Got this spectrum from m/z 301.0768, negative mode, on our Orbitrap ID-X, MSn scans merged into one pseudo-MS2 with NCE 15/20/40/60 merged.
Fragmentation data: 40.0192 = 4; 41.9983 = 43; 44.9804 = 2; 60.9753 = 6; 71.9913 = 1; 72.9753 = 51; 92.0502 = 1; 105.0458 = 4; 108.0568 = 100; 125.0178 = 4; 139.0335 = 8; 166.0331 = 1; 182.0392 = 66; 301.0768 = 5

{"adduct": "[M-H]-", "neutral_mass": "302.0837", "formula": "C14H14N4O2S", "precursor_ion": "C14H13N4O2S-", "diagnostic_ions": "41.9983 = cyanate", "smiles": "Cc1ccc(SCC(=O)NC(=O)Nc2ccccc2)nn1"}
